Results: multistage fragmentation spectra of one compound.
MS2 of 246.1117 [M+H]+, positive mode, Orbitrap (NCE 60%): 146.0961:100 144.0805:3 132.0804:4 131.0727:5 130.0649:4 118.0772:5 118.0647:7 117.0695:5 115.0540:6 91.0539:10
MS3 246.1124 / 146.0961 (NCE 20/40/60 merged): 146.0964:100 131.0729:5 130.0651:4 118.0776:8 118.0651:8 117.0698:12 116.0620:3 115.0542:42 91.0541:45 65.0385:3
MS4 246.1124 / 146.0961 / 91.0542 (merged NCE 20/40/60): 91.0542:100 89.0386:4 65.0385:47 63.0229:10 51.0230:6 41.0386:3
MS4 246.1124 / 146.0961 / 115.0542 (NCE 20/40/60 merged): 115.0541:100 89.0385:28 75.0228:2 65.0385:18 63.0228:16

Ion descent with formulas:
C14H16NO3+, minus C4H4O3 gives C10H12N+, minus C3H5N gives C7H7+
C14H16NO3+, minus C4H4O3 gives C10H12N+, minus CH5N gives C9H7+
Deduce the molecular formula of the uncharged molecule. C14H15NO3. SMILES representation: c1(N2CC(C(=O)O)CC2=O)ccc2c(c1)CCC2. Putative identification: 1-(2,3-dihydro-1H-inden-5-yl)-5-oxopyrrolidine-3-carboxylic acid.
